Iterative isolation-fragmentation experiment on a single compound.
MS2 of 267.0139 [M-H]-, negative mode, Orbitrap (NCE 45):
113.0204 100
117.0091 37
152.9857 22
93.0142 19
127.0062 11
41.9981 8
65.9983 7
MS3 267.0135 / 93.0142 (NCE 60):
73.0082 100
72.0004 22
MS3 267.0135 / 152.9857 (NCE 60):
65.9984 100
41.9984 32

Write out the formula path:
C12H6ClF2N2O-, minus C6H4ClFN2O gives C6H2F-
C12H6ClF2N2O-, minus C6H4F2 gives C6H2ClN2O-
formula: C12H7ClF2N2O
smiles: Fc1ccc(C(=O)Nc2ccc(Cl)nc2)cc1F
